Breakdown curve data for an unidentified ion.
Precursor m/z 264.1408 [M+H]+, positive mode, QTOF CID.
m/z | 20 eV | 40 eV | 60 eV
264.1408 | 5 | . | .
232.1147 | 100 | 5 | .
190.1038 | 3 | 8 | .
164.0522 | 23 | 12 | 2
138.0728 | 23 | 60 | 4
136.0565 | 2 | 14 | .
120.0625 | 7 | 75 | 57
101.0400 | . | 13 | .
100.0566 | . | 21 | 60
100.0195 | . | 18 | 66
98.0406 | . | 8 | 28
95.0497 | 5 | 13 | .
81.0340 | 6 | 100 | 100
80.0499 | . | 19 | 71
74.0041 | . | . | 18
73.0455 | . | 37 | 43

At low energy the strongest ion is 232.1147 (C11H16F2NO2+), but at high energy 81.0340 (C5H5O+) outgrows it.
FRAGMENTS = 232.1147 C11H16F2NO2+, 164.0522 C6H8F2NO2+, 138.0728 C5H10F2NO+, 136.0565 C5H8F2NO+, 120.0625 C5H8F2N+, 101.0400 C5H6FO+, 100.0566 C5H7FN+, 100.0195 C4H3FNO+
FORMULA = C12H19F2NO3
SMILES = COC1(CC(=O)N2CC(F)(F)CC2CO)CCC1
NAME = 1-[4,4-difluoro-2-(hydroxymethyl)pyrrolidin-1-yl]-2-(1-methoxycyclobutyl)ethan-1-one
